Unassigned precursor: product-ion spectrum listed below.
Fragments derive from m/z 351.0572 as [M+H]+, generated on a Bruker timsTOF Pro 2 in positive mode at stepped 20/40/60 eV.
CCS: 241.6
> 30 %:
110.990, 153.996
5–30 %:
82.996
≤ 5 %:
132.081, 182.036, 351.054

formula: C16H15ClN2O3S
groups: amide; methoxy; benzene ring; thiophene; aryl chloride
smiles: COc1ccc(Cl)c2c1N(C(=O)c1ccc(C(N)=O)s1)CCC2
